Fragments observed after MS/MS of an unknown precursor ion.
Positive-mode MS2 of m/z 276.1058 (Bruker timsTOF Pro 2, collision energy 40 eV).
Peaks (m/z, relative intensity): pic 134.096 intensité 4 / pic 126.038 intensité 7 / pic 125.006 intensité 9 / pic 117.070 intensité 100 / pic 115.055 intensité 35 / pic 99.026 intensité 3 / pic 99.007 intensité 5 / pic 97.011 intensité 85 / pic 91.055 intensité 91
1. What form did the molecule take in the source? [M+H]+
2. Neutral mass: 275.0980
3. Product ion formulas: 134.096 C9H12N+, 126.038 C6H8NS+, 125.006 C6H5OS+, 117.070 C9H9+, 115.055 C9H7+, 99.026 C5H7S+, 97.011 C5H5S+, 91.055 C7H7+
4. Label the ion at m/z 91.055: C7H7+
5. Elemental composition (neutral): C15H17NO2S
6. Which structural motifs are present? amide; alcohol; benzene ring; thiophene
7. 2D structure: O=C(Cc1cccs1)NCC(O)Cc1ccccc1
